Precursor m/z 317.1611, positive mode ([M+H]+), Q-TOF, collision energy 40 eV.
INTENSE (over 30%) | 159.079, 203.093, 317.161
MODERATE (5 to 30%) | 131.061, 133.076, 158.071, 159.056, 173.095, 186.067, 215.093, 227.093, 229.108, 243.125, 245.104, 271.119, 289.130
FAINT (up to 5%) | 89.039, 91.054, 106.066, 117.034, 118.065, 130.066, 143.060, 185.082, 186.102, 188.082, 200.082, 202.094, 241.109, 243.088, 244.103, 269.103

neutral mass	316.1535
precursor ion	C16H21N4O3+
neutral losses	C2H6O (ethanol) to 271.119; C4H8O2 (C4H8O2) to 229.108
formula	C16H20N4O3
groups	amide, benzene ring
name	rac-N-[(3R,4S)-4-ethoxyoxolan-3-yl]-3-methyl-4-(1H-1,2,4-triazol-1-yl)benzamide
smiles	CCOC1COCC1NC(=O)c1ccc(-n2cncn2)c(C)c1
